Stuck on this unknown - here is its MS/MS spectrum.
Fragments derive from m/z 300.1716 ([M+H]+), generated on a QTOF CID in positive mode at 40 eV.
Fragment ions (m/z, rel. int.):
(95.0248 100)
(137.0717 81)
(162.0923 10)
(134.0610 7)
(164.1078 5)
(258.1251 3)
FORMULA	C17H21N3O2
SMILES	CCCn1cc(C(=O)N2CC(C)Oc3cc(C)ccc32)cn1
